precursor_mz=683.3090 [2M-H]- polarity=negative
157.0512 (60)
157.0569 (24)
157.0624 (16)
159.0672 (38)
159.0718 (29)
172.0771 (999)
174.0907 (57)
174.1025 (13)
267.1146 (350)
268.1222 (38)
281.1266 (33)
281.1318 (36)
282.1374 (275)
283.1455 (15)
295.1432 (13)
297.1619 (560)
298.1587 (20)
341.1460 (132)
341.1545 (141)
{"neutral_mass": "342.1580", "formula": "C19H22N2O4", "fragments": "297.1619 C18H21N2O2-; 267.1146 C16H15N2O2-; 172.0771 C11H10NO-", "smiles": "C(=O)(O)C1(NC(=O)c2cc3cc(OC)ccc3nc2C)CCCCC1", "instrument": "Bruker timsTOF Pro 2", "collision_energy": "60 eV", "ccs": "255.0"}
